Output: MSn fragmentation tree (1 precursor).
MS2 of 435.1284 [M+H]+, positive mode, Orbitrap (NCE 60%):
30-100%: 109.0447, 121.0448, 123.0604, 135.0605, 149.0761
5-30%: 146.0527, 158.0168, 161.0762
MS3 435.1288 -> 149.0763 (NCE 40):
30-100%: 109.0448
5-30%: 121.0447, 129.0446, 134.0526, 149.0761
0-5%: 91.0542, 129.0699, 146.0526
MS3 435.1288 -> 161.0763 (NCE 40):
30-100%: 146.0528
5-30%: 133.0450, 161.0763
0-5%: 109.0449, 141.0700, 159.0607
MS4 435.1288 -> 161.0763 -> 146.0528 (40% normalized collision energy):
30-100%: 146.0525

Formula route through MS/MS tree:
C22H22ClF2N2O3+ -(C12H12ClFN2O3)-> C10H10F+
C22H22ClF2N2O3+ -(C11H12ClFN2O3)-> C11H10F+ -(CH3)-> C10H7F+
Which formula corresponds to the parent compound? C22H21ClF2N2O3. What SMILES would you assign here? O=C1C(NC(=O)C2(c3ccc(F)cc3)CCOCC2)CCN1c1ccc(Cl)c(F)c1.
